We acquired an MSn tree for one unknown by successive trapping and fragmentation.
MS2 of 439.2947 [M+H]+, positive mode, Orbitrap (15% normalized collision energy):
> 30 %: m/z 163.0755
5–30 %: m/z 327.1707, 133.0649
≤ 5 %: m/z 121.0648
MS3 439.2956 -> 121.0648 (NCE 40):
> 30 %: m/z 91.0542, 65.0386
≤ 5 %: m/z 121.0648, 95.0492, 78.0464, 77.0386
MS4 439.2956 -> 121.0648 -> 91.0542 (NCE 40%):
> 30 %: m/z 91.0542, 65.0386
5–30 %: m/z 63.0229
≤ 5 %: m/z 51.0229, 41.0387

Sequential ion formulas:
C27H39N2O3+ -(C19H30N2O2)-> C8H9O+ -(CH2O)-> C7H7+
formula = C27H38N2O3
smiles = c1(C)cc(C)cc(C(=O)N(NC(=O)c2cccc(OC)c2CC)C(CCC)C(C)(C)C)c1
name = Veledimex
